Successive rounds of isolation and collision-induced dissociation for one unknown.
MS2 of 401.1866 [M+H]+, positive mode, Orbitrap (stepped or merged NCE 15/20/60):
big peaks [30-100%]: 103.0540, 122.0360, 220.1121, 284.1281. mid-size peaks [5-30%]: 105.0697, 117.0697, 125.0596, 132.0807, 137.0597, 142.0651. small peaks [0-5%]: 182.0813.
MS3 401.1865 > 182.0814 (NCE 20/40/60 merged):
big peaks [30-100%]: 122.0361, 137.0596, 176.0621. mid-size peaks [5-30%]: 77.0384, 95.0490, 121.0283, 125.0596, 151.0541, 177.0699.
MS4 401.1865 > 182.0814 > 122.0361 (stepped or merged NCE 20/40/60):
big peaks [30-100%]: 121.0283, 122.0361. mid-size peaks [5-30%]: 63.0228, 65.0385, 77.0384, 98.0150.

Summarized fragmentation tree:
C25H25N2O3+ -(C16H13N)-> C9H12NO3+ -(C2H6NO)-> C7H6O2+
1. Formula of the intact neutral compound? C25H24N2O3
2. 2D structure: c1(C(CNC(=O)COc2ccccc2OC)c2ccccc2)c[nH]c2ccccc12
